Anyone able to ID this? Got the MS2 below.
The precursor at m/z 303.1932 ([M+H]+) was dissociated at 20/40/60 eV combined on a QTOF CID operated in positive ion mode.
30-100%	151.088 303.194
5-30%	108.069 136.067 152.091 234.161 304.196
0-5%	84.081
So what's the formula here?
C15H22N6O
Top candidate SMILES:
n1c[nH]nc1C1CCCCN1C(=O)c1cc(C(C)C)n(C)n1
Identity:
1-[1-methyl-5-(propan-2-yl)-1H-pyrazole-3-carbonyl]-2-(1H-1,2,4-triazol-3-yl)piperidine
